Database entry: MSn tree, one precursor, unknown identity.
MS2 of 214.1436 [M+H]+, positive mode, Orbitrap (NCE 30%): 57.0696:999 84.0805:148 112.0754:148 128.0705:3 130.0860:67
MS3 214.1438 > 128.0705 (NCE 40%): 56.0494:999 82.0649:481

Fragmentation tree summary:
C11H20NO3+ -(C5H10O)-> C6H10NO2+
1. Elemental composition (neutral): C11H19NO3
2. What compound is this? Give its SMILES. CC(C)(C)C(=O)N1CCCC(C(=O)O)C1
